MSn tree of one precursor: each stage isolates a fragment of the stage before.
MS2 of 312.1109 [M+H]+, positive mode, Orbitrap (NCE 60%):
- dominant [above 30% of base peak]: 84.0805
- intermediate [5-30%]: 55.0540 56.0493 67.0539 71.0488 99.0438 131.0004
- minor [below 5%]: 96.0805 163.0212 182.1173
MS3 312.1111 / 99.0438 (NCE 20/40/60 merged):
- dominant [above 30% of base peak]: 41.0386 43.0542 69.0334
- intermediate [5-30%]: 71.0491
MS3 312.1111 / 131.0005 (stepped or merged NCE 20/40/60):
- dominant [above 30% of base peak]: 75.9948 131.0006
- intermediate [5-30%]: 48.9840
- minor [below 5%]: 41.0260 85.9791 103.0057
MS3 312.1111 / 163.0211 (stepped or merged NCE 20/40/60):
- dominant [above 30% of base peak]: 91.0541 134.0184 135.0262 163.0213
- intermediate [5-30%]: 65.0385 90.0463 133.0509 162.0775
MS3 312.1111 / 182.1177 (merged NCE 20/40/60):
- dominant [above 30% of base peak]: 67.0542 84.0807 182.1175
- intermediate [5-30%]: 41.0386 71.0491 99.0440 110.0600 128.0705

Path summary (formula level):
C14H19ClN3O3+, minus C9H12ClN3O gives C5H7O2+
C14H19ClN3O3+, minus C10H15NO2 gives C4H4ClN2O+
C14H19ClN3O3+, minus C4H3ClN2O gives C10H16NO2+
Which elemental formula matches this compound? C14H18ClN3O3
SMILES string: N1(C(=O)C2CCCO2)CCC(Oc2ncc(Cl)cn2)CC1
